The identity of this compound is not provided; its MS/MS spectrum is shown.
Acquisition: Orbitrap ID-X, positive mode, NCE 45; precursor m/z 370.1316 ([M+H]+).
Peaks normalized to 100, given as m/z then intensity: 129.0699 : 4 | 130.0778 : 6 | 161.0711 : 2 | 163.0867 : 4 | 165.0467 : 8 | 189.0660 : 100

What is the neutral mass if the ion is [M+H]+? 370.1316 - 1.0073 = 369.1243 Da.
formula_candidates=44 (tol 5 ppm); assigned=C20H20ClN3O2; error=-0.2 ppm; rdbe=12
Annotated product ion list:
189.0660 C10H9N2O2+, loss of C10H12ClN
165.0467 C10H10Cl+, loss of C10H11N3O2
163.0867 C9H11N2O+, loss of C11H10ClNO
130.0778 C10H10+, loss of C10H11ClN3O2
129.0699 C10H9+, loss of C10H12ClN3O2
Substructure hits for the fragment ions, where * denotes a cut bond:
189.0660 *C(=O)c1ccc(N2CCNC2=O)cc1
165.0467 *CCCC(*)c1cccc(Cl)c1
163.0867 *c1ccc(N2CCNC2=O)cc1
The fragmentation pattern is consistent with C1CNC(=O)N1c1ccc(C(=O)N2CCCC2c2cccc(Cl)c2)cc1, formula C20H20ClN3O2.
